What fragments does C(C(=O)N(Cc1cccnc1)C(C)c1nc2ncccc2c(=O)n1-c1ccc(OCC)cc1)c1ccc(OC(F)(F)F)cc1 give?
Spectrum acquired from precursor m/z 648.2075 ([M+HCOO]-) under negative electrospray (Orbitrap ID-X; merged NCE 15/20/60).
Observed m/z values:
m/z 84.990: 17 CF3O-
m/z 92.050: 7 C6H6N-
m/z 107.037: 11
m/z 263.069: 8
m/z 305.103: 6
m/z 358.043: 21
m/z 400.177: 13
m/z 602.201: 100 C32H27F3N5O4-
